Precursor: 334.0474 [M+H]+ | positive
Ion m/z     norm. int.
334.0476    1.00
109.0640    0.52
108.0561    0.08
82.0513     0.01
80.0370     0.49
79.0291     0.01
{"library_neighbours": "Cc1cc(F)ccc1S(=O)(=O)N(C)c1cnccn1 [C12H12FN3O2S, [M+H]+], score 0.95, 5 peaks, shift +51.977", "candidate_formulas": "C12H10F3N3O3S (+1.9 ppm), C15H9F2N3O2S (+5.3 ppm), C12H16ClN3O2S2 (+8.6 ppm); 96 CHNOPSFCl formulas within 10 ppm", "formula": "C12H10F3N3O3S", "fragments": "108.0561 C5H6N3+; 80.0370 C4H4N2+", "rdbe": "8", "groups": "sulfonamide, benzene ring, trifluoromethyl", "smiles": "CN(c1cnccn1)S(=O)(=O)c1cccc(OC(F)(F)F)c1", "instrument": "Bruker timsTOF Pro 2", "collision_energy": "stepped 20/40/60 eV", "ccs": "167.8"}
